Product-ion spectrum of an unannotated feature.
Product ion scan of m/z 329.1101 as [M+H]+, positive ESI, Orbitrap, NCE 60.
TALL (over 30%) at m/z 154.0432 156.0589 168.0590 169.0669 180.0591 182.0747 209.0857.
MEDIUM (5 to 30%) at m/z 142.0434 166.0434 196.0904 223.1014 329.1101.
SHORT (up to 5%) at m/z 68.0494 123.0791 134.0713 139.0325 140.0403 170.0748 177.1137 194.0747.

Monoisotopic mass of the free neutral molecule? 328.1028. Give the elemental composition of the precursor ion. C13H21N4O2S2+. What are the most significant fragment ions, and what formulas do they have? 223.1014 C10H15N4S+; 209.0857 C9H13N4S+; 182.0747 C8H12N3S+; 180.0591 C8H10N3S+; 169.0669 C7H11N3S+; 168.0590 C7H10N3S+; 156.0589 C6H10N3S+; 154.0432 C6H8N3S+. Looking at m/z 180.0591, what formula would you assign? C8H10N3S+. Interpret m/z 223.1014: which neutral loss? C3H6O2S. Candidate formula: C13H20N4O2S2. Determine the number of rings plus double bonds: 6. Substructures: aniline nitrogen; sulfonamide; thioether; piperazine; pyrimidine. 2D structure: CSc1nc(C)cc(N2CCN(S(=O)(=O)C3CC3)CC2)n1.
